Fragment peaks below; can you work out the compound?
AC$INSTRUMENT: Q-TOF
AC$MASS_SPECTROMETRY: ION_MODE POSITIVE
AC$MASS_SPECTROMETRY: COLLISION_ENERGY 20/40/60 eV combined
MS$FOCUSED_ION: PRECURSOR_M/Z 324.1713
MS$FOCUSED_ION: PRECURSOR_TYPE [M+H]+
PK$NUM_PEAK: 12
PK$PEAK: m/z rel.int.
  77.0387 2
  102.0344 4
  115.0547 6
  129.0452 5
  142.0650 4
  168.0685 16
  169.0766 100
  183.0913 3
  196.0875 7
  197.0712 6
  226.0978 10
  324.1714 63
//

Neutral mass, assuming [M+H]+: 324.1713 - 1.0073 = 323.1640 Da.
The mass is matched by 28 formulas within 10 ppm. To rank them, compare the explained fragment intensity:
C19H21N3O2 +2.0 ppm, 100%
C12H18FN9O +6.8 ppm, 92%
C17H20F3N3 +9.6 ppm, 92%
C12H21N9S -0.1 ppm, 86%
Since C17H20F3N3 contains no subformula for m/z 197.0712, and C19H21N3O2 yields C12H9N2O+, the latter is preferred.
Preferred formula C19H21N3O2 -- +2.0 ppm, RDBE 11, strongest fragment support.
So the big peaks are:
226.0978 C13H12N3O+, loss of C6H10O
197.0712 C12H9N2O+, loss of C7H13NO
196.0875 C12H10N3+, loss of C7H12O2
169.0766 C11H9N2+, loss of C8H13NO2
168.0685 C11H8N2+, loss of C8H14NO2
Matched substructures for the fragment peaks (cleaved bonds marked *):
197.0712 *C(=O)c1nc2ccccc2nc1C1CC1
169.0766 *c1nc2ccccc2nc1C1CC1
168.0685 *c1nc2ccccc2nc1C1CC1
Confirmed: O=C(c1nc2ccccc2nc1C1CC1)N1CC(C2CCOC2)C1 (C19H21N3O2).
